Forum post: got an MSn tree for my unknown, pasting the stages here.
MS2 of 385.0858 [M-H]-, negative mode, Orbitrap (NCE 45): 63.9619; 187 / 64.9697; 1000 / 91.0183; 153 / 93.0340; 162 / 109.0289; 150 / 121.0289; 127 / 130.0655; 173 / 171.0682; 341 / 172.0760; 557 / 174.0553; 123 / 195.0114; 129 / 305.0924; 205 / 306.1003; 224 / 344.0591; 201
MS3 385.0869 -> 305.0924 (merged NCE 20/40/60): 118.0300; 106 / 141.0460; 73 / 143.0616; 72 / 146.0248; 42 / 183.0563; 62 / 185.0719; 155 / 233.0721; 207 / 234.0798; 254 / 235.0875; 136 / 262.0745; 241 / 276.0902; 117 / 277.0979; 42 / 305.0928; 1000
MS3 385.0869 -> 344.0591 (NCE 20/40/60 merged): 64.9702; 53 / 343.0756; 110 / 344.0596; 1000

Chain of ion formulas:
C19H17N2O5S- -(C2H3N)-> C17H14NO5S-
1. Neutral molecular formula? C19H18N2O5S
2. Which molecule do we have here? N-[(2H-1,3-BENZODIOXOL-5-YL)METHYL]-4-(3,5-DIMETHYL-1,2-OXAZOL-4-YL)BENZENE-1-SULFONAMIDE
3. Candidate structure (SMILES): Cc1noc(C)c1-c1ccc(S(=O)(=O)NCc2ccc3c(c2)OCO3)cc1
